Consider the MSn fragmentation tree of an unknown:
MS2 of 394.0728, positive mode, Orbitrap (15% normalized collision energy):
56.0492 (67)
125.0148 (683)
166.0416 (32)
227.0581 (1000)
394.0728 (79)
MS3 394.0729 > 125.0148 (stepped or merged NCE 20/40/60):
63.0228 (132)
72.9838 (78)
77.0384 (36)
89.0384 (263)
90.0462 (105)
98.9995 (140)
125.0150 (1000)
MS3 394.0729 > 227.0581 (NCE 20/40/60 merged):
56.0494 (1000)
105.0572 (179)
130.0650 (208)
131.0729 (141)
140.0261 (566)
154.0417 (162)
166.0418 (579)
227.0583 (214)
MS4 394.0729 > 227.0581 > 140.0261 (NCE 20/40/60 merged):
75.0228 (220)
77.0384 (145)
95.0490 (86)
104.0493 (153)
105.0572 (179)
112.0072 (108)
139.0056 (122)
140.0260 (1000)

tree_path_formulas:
C18H18Cl2N3O3+ -(C11H12ClN3O3)-> C7H6Cl+
C18H18Cl2N3O3+ -(C8H6ClNO)-> C10H12ClN2O2+ -(C3H5NO2)-> C7H7ClN+
Q: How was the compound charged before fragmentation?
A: [M+H]+
Q: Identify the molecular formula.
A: C18H17Cl2N3O3
Q: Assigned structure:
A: O=C(NCc1ccc(Cl)cc1)NCC1CN(c2ccc(Cl)cc2)C(=O)O1
